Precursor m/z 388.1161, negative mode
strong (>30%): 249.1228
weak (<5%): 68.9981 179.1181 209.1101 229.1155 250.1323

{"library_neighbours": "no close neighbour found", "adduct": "[M+HCOO]-", "neutral_mass": "343.1177", "formula": "C12H20F3N3O3S", "precursor_ion": "C13H21F3N3O5S-", "fragments": "249.1228 C11H16F3N2O-", "groups": "amide, sulfonamide, piperidine, trifluoromethyl", "smiles": "CNS(=O)(=O)N1CCC(C(=O)NC(C2CC2)C(F)(F)F)CC1", "instrument": "Bruker timsTOF Pro 2", "collision_energy": "40 eV", "ccs": "177.5"}
